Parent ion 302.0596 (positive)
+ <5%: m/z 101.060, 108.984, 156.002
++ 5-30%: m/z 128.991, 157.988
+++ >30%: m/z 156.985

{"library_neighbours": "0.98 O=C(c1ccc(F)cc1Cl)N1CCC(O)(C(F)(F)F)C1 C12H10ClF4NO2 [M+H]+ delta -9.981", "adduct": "[M+H]+", "neutral_mass": "301.0517", "formula": "C13H13ClFNO4", "fragments": "156.985 C7H3ClFO+; 128.991 C6H3ClF+; 101.060 C5H9O2+", "rdbe": "7", "smiles": "COC1CC(NC(=O)c2cc(Cl)ccc2F)(C(=O)O)C1", "instrument": "Bruker timsTOF Pro 2", "collision_energy": "40 eV", "ccs": "162.0"}
